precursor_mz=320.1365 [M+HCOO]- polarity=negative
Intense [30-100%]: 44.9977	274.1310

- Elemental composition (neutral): C13H17N5O2
- PRECURSOR_FORMULA: C14H18N5O4-
- Best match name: (1R,2R,4S)-4-(3-methyl-1,2,4-oxadiazol-5-yl)-2-{[(pyrazin-2-yl)amino]methyl}cyclopentan-1-ol
- Top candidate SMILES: Cc1noc(C2CC(O)C(CNc3cnccn3)C2)n1
- Instrument: Orbitrap ID-X
- Energy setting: NCE 15
